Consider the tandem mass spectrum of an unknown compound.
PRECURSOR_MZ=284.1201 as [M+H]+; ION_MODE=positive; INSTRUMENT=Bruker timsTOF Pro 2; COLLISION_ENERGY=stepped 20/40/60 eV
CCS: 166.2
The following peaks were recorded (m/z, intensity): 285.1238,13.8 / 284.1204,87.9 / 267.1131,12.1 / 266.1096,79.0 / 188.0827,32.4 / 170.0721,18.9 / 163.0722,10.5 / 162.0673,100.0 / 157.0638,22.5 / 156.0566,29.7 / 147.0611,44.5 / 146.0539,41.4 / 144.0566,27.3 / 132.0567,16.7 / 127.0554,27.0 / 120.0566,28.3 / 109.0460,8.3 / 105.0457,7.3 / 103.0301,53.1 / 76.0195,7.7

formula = C16H14FN3O
groups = alcohol, aniline nitrogen, nitrile, benzene ring, pyridine, pyrrolidine, aryl fluoride
smiles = N#Cc1ccnc(N2CC(O)CC2c2ccc(F)cc2)c1
